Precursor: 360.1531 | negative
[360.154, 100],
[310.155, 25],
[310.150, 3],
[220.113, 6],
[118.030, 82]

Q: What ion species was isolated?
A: [M-H]-
Q: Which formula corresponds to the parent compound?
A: C19H21F2N3O2
Q: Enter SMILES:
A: O=C(CN1CCN(c2ccccc2)CC1)Nc1ccccc1OC(F)F
Q: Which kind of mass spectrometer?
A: Bruker timsTOF Pro 2
Q: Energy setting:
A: 20 eV
Q: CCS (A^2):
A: 188.8
